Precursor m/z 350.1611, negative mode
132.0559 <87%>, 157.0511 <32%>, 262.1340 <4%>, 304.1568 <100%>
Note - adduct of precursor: [M+HCOO]-. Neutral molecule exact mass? 305.1640. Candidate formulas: C15H25F2NOS (+1.3 ppm), C12H24ClN5O2 (+3.4 ppm), C18H19N5 (-3.8 ppm); 9 CHNOPSFCl formulas within 5 ppm. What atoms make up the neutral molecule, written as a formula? C18H19N5. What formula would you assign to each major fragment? 262.1340 C17H16N3-; 157.0511 C8H5N4-; 132.0559 C7H6N3-. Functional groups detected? guanidine, benzene ring, imidazole. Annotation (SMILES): CC(C)c1ccc(C2N=C(N)Nc3nc4ccccc4n32)cc1. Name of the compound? 4-[4-(propan-2-yl)phenyl]-4,10-dihydro[1,3,5]triazino[1,2-a]benzimidazol-2-amine. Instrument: Orbitrap ID-X. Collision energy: stepped or merged NCE 15/20/60.
